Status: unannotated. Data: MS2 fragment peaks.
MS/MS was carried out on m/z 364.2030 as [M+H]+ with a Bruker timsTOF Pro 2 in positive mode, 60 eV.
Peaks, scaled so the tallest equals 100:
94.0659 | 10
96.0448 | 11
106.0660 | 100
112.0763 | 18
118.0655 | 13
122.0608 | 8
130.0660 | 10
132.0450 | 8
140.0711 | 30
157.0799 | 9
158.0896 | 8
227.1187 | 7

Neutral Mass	363.1947
Formula	C22H25N3O2
Smiles	c12ccccc1CCN2Cc1ccccc1NC(=O)C1CC(=O)NC(C)C1
